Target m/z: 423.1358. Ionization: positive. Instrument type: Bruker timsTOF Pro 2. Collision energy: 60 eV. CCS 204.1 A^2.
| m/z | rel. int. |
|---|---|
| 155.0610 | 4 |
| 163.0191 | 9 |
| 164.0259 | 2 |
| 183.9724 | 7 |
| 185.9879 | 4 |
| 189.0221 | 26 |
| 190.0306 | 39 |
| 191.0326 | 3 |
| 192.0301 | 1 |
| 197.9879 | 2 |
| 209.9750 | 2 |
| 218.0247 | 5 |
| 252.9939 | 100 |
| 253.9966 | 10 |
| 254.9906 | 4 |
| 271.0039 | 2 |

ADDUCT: [M+H]+
NEUTRAL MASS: 422.1276
PRECURSOR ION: C20H25Cl2N4O2+
FORMULA: C20H24Cl2N4O2
RDBE: 10
GROUPS: amide, primary amine, benzene ring, piperidine, pyrazole, aryl chloride
SMILES: Cc1cc(C(=O)N2CCC3(CC2)COC(CN)C3)nn1-c1ccc(Cl)cc1Cl
